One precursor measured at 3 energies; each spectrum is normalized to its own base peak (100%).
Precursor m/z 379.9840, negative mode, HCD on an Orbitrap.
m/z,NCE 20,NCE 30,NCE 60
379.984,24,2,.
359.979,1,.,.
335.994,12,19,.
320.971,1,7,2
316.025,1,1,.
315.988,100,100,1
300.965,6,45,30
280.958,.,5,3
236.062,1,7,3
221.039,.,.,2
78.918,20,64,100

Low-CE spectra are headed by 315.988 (C14H8BrFN3-); high-CE spectra are headed by 78.918 (Br-).
- Precursor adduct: [M-H]-
- Which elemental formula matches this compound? C15H10BrF2N3O2
- Give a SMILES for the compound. c1nc2c(F)c(Nc3ccc(Br)cc3F)c(C(=O)O)cc2n1C
